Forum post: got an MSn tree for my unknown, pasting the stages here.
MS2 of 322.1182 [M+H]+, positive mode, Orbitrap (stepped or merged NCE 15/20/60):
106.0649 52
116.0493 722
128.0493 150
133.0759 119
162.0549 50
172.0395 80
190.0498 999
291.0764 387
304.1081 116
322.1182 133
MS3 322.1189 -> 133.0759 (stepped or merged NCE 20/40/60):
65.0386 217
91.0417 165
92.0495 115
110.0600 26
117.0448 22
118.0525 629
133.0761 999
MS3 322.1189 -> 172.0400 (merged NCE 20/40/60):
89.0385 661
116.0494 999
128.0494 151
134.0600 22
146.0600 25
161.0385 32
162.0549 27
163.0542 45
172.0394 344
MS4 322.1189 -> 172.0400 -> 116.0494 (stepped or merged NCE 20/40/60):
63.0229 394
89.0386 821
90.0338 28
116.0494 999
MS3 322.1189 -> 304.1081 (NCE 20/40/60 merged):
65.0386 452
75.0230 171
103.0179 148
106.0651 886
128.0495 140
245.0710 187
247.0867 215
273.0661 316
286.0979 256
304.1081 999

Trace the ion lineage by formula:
C18H16N3O3+ -(C10H7NO3)-> C8H9N2+
C18H16N3O3+ -(C8H10N2O)-> C10H6NO2+ -(C2O2)-> C8H6N+
C18H16N3O3+ -(H2O)-> C18H14N3O2+
- What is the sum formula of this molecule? C18H15N3O3
- Tentative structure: CNC(=O)c1cccc(NC(=O)c2cc3ccccc3[nH]c2=O)c1
